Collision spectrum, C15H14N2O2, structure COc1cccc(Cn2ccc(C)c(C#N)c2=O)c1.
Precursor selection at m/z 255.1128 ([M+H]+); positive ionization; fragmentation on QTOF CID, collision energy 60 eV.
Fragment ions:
121.065 (31.6)
106.042 (15.5)
105.035 (3.9)
91.055 (100.0)
78.047 (61.5)
77.039 (33.7)
Ion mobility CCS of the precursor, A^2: 160.1
